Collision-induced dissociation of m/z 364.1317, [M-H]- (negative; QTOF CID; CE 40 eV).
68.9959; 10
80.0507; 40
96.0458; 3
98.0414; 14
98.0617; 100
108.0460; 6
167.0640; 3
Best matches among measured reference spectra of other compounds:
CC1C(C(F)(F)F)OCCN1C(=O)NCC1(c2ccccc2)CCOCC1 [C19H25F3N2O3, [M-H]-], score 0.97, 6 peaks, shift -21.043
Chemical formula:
C15H22F3N3O2S
Proposed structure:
Cc1nc(CC(C)C)c(NC(=O)N2CCOC(C(F)(F)F)C2C)s1
